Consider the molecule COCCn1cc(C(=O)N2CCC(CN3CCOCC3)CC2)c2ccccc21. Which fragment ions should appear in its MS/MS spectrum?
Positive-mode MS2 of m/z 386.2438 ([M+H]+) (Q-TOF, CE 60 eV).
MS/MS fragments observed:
mz,intensity,formula
115.055,3,C9H7+
116.050,8,C8H6N+
130.066,4,C9H8N+
142.066,3,C10H8N+
144.045,66,C9H6NO+
158.061,5,C10H8NO+
170.061,12,C11H8NO+
202.087,100,C12H12NO2+
